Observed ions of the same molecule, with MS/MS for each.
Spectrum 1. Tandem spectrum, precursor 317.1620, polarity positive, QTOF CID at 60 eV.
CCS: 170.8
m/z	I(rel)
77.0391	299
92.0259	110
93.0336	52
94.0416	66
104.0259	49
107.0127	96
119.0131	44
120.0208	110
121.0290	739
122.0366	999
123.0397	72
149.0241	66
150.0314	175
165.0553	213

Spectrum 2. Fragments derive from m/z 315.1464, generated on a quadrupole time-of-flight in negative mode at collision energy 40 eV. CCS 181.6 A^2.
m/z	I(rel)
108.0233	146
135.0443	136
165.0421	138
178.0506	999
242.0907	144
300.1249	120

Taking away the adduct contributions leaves 316.1547 from 317.1620 as [M+H]+, 316.1537 from 315.1464 as [M-H]-.
Question: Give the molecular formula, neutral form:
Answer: C16H20N4O3
Question: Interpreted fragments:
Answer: from the [M+H]+ precursor, 165.0553 C9H9O3+, 122.0366 C5H4N3O+, 121.0290 C7H5O2+, 92.0259 C4H2N3+, 77.0391 C6H5+
Question: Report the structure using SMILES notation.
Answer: c1cc(OC)c(OC)c(C(=O)N2CCCCC2c2nc[nH]n2)c1
